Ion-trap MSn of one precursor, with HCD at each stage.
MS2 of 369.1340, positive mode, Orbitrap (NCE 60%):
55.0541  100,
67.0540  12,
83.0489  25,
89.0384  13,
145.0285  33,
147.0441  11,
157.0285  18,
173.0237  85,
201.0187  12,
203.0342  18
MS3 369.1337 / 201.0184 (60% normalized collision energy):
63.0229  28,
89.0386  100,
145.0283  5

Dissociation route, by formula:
C21H21O6+, minus C10H16O2 gives C11H5O4+
{"adduct": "[M+H-H2O]+", "formula": "C21H22O7", "class": "Coumarins and derivatives / Furanocoumarins", "smiles": "CC=C(C)C(=O)OC(COc1c2occc2cc2ccc(=O)oc12)C(C)(C)O", "name": "Tomasin"}
